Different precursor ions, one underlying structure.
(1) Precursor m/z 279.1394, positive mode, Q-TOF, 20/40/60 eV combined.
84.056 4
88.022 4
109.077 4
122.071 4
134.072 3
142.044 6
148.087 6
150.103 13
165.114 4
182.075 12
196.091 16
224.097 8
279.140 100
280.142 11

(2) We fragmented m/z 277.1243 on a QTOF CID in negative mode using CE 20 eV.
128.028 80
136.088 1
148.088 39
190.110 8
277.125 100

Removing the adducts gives 278.1321 from 279.1394 as [M+H]+; 278.1316 from 277.1243 as [M-H]-.
1. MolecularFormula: C12H18N6S
2. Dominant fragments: from the [M+H]+ precursor, 196.091 C9H14N3S+, 182.075 C8H12N3S+, 150.103 C8H12N3+, 148.087 C8H10N3+, 142.044 C5H8N3S+
3. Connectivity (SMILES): c1(N2CCCCC2c2n[nH]c(C)n2)nc(CC)ns1
